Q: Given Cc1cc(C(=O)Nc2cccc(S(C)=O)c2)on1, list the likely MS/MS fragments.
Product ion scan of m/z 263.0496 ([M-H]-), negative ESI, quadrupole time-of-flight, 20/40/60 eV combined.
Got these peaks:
115.0425;7
134.0069;4 = C7H4NS-
134.0251;8
163.0097;54 = C8H5NOS-
165.9967;14 = C7H4NO2S-
178.0330;26
248.0260;100 = C11H8N2O3S-
263.0500;14 = C12H11N2O3S-
CCS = 162.8
